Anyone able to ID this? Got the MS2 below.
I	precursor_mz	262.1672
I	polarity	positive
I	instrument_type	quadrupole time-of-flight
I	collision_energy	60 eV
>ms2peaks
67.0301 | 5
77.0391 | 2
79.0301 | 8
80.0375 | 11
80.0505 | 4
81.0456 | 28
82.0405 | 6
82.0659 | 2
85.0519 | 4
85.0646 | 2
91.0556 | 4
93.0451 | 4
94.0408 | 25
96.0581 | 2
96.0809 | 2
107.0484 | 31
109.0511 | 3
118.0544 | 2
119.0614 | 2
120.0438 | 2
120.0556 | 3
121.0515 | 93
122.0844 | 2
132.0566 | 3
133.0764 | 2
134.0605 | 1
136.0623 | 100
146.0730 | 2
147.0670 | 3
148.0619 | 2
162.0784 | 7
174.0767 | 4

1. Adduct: [M+H]+
2. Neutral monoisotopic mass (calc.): 261.1590
3. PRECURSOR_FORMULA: C13H20N5O+
4. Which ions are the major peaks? 162.0784 C7H8N5+; 136.0623 C5H6N5+; 121.0515 C5H5N4+; 107.0484 C7H7O+; 80.0505 C5H6N+
5. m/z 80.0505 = C5H6N+
6. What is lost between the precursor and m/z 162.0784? C6H12O
7. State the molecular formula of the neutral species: C13H19N5O
8. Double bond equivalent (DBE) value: 7
9. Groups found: aniline nitrogen
10. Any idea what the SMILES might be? CCC(Nc1ccc2nncn2n1)C1CCCCO1
11. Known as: N-[1-(oxan-2-yl)propyl]-[1,2,4]triazolo[4,3-b]pyridazin-6-amine
